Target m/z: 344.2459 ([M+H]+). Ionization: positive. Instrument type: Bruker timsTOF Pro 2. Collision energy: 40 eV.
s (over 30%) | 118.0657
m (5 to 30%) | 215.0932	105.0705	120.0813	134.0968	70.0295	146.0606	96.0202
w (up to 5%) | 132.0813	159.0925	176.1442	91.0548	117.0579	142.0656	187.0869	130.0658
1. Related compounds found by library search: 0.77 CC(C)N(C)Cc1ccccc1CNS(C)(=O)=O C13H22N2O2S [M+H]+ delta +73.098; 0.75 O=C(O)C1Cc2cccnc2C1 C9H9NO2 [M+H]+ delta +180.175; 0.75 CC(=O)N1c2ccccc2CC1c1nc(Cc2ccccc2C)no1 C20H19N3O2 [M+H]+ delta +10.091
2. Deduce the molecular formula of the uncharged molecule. C19H29N5O
3. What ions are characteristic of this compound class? 91.0548 = benzyl/tropylium
4. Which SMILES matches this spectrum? CC(C)N(C)Cc1ccccc1CNC(=O)c1cn(C(C)(C)C)nn1
